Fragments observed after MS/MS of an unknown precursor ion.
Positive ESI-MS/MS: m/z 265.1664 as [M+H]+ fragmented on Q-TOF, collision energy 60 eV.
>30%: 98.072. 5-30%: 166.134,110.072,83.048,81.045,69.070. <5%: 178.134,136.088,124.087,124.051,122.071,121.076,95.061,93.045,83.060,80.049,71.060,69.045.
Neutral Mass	264.1586
Precursor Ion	C13H21N4O2+
Formula	C13H20N4O2
Rdbe	6
Smiles	CC(=O)NCC(=O)Nc1cc(C2CCCC2)nn1C
